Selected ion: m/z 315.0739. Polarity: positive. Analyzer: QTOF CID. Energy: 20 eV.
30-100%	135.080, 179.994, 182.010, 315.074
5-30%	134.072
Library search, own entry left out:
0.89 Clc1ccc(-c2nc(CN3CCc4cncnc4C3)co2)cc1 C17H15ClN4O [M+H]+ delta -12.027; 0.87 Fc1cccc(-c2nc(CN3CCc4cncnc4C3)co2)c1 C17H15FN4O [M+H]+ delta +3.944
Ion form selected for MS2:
[M+H]+
Neutral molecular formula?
C15H14N4S2
Q: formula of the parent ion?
C15H15N4S2+
Fragment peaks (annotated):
182.010 C8H8NS2+; 179.994 C8H6NS2+; 135.080 C7H9N3+; 134.072 C7H8N3+
Which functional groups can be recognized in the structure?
tertiary amine; thiophene; thiazole; pyrimidine
Compound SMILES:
c1ncc2c(n1)CN(Cc1csc(-c3ccsc3)n1)CC2
Compound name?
4-({5H,6H,7H,8H-pyrido[3,4-d]pyrimidin-7-yl}methyl)-2-(thiophen-3-yl)-1,3-thiazole
